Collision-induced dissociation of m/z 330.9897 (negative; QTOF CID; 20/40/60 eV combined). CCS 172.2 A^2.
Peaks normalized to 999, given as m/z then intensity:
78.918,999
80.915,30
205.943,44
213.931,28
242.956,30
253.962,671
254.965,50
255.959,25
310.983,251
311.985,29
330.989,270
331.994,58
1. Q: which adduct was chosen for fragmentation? [M-H]-
2. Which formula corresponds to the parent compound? C12H11BrF2N2O2
3. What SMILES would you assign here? c1(NC(=O)C2(C(=O)NC)CC2)cc(Br)c(F)cc1F
